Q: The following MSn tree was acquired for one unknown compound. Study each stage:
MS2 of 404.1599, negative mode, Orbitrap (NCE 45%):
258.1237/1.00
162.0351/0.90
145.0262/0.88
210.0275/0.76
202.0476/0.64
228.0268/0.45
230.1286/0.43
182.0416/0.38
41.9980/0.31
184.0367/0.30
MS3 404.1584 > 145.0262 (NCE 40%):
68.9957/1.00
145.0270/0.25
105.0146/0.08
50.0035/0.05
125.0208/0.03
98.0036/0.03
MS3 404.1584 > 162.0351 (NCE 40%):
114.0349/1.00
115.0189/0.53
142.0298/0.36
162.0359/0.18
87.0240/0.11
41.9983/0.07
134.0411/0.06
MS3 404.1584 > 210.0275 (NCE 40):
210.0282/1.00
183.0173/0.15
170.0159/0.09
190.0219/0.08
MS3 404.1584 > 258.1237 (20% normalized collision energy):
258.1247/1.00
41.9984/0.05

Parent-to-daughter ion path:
C21H21F3N3O2- -(C14H17N3O2)-> C7H4F3-
C21H21F3N3O2- -(C7H5F3)-> C14H16N3O2-
{"adduct": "[M-H]-", "formula": "C21H22F3N3O2", "smiles": "O=C(CNC(=O)c1cccc(C(F)(F)F)c1)NC1CCN(Cc2ccccc2)C1"}
